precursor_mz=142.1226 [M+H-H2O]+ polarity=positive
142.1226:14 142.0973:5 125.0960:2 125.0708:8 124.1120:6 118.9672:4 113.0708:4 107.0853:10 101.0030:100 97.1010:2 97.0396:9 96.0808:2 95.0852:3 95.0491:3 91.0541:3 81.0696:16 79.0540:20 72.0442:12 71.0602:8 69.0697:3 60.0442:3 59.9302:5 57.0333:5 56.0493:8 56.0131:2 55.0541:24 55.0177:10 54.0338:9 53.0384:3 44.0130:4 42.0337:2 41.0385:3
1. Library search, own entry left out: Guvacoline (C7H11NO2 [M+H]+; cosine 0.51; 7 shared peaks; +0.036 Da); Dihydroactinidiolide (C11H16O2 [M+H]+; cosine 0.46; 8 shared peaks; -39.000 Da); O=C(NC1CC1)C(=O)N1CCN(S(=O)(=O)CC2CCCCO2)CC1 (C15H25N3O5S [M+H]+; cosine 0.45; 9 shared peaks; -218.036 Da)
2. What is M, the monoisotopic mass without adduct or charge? 159.1259
3. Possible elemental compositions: C8H17NO2 (-0.3 ppm)
4. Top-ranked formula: C8H17NO2
5. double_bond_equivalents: 1
6. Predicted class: Fatty Acyls / Fatty acids and conjugates
7. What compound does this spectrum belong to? 8-Aminooctanoic acid
8. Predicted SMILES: C(CN)CCCCCC(=O)O
9. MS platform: Orbitrap ID-X, MSn scans merged into one pseudo-MS2
10. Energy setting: stepped or merged NCE 20/30/40/60
